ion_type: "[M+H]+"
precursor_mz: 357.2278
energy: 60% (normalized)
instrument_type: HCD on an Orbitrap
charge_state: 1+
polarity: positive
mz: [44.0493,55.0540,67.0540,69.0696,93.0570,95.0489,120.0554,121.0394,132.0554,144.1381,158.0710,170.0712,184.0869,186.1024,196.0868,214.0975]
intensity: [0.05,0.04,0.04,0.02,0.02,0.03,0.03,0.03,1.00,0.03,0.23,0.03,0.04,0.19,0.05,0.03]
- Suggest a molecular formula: C20H28N4O2
- Structure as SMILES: CC(C)C1CN(C(=O)C2CCN(c3ccc(C#N)cn3)CC2)CCCO1
